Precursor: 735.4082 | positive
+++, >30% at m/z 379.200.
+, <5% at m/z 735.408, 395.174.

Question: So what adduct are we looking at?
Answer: [2M+Na]+
Question: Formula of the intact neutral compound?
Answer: C21H28N2O3
Question: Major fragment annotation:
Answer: 379.200 C21H28N2NaO3+
Question: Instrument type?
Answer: Bruker timsTOF Pro 2
Question: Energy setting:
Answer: 20 eV
Question: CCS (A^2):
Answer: 274.8
